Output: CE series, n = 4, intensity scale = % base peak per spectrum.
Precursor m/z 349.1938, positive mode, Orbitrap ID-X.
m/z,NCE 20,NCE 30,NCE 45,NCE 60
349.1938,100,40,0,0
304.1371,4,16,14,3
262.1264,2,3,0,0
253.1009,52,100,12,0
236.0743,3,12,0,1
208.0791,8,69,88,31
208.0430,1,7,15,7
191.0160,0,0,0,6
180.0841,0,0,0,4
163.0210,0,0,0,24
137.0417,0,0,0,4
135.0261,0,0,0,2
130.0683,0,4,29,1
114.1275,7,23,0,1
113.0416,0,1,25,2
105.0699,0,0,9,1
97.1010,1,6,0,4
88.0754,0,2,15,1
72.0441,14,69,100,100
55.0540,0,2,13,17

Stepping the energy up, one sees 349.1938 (C19H29N2O2S+) lose its lead to 72.0441 (C3H6NO+).
Q: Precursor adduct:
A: [M+H]+
Q: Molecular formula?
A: C19H28N2O2S
Q: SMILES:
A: CN(C)C(=O)c1cc2c(s1)CCC(C(=O)NC1CCCCCC1)C2
Q: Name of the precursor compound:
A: N5-CYCLOHEPTYL-N2,N2-DIMETHYL-4,5,6,7-TETRAHYDRO-1-BENZOTHIOPHENE-2,5-DICARBOXAMIDE
